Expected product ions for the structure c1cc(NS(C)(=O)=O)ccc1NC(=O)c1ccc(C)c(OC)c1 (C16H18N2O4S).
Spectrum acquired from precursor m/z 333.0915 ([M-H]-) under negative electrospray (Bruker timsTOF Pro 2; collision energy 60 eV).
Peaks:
strong (>30%): 133.041 [C7H5N2O-] 106.042 [C7H6O-] 78.986 [CH3O2S-]
medium (5-30%): 239.084 [C14H11N2O2-] 237.102 [C15H13N2O-] 223.049 212.071 197.048 186.055 184.032 132.045 [C8H6NO-] 106.030 105.045 [C6H5N2-] 105.033 [C7H5O-] 76.970 [CHO2S-] 63.962 [O2S-]
